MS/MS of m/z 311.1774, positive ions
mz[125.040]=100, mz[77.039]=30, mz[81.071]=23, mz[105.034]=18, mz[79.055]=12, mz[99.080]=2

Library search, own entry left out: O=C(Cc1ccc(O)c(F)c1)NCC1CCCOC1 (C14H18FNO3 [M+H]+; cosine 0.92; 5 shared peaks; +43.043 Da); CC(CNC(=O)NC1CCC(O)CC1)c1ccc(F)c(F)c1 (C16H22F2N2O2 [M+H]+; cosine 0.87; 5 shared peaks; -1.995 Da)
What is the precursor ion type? [M+H]+
Suggest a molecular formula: C16H23FN2O3
Peak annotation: 125.040 C7H6FO+; 81.071 C6H9+
Putative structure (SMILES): CCOc1ccc(CNC(=O)NC2CCCOCC2)cc1F
Which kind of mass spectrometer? Bruker timsTOF Pro 2
CE: 60 eV
CCS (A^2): 174.1
